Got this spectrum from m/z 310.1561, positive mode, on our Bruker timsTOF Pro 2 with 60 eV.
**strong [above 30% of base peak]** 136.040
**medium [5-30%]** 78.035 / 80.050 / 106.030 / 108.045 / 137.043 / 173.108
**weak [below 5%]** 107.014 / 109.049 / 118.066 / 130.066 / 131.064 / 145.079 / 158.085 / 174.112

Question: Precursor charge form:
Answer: [M+H]+
Question: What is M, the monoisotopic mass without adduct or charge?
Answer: 309.1477
Question: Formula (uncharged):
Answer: C18H19N3O2
Question: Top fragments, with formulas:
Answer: 173.108 C11H13N2+; 136.040 C7H6NO2+; 108.045 C6H6NO+; 80.050 C5H6N+; 78.035 C5H4N+
Question: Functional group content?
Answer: amide; aniline nitrogen; benzene ring; pyridine
Question: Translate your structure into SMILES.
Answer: Cn1cccc(C(=O)N2CCN(C3CC3)c3ccccc32)c1=O
